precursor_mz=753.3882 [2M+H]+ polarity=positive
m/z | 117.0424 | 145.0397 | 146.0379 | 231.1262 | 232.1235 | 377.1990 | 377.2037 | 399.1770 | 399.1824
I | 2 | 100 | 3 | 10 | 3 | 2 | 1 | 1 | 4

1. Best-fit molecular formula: C22H24N4O2
2. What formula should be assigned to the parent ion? C44H49N8O4+
3. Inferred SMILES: c1c(C(=O)N2CCN(C(=O)CCCc3ccccc3)CC2)ccc2[nH]cnc12
4. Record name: 1-[4-(1H-1,3-benzodiazole-5-carbonyl)piperazin-1-yl]-4-phenylbutan-1-one
5. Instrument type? Bruker timsTOF Pro 2
6. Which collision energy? 60 eV
7. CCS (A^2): 266.6
